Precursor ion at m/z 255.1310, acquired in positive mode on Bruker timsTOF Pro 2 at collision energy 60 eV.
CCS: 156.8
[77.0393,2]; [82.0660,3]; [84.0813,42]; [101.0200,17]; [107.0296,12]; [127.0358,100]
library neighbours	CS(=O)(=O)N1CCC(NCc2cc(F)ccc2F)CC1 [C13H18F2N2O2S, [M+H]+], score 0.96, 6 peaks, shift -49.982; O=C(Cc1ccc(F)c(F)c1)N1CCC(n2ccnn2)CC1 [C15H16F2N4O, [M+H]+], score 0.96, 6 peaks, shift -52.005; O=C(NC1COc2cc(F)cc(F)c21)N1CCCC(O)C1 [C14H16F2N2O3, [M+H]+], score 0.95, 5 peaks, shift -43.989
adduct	[M+H]+
neutral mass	254.1231
formula	C13H16F2N2O
fragments	127.0358 C7H5F2+, 107.0296 C7H4F+, 84.0813 C5H10N+, 82.0660 C5H8N+
smiles	O=C(Cc1cc(F)ccc1F)NC1CCCNC1
name	2-(2,5-difluorophenyl)-N-[(3S)-piperidin-3-yl]acetamide
